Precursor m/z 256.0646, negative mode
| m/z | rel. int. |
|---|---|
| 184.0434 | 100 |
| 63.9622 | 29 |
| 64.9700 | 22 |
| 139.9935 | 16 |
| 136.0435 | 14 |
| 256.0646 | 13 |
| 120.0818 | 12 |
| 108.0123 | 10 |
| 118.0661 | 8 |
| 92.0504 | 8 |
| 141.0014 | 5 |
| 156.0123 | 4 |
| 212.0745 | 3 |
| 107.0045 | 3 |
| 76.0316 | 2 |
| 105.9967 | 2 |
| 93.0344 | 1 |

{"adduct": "[M-H]-", "formula": "C11H15NO4S", "class": "Benzenesulfonamides", "groups": "carboxylic acid, sulfonamide, benzene ring", "smiles": "CCN(CC)S(=O)(=O)c1ccc(C(=O)O)cc1", "name": "Etebenecid", "instrument": "Orbitrap ID-X, MSn scans merged into one pseudo-MS2", "collision_energy": "stepped or merged NCE 20/30/40/60"}
